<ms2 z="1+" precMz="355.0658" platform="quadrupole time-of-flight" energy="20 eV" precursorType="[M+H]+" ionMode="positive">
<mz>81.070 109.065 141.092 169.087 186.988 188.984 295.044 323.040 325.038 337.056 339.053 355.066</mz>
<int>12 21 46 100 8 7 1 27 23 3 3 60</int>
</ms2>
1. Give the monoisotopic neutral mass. 354.0579
2. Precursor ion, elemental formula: C15H20BrN2O3+
3. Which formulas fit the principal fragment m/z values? 323.040 C14H16BrN2O2+, 169.087 C9H13O3+, 141.092 C8H13O2+
4. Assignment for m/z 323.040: C14H16BrN2O2+
5. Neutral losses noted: CH4O (methanol) to 323.040
6. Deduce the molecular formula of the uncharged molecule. C15H19BrN2O3
7. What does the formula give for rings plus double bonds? 7
8. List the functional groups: ester, amide, methoxy, pyridine, aryl bromide
9. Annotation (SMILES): COC(=O)C1CCCC(C(=O)Nc2ccc(Br)c(C)n2)C1
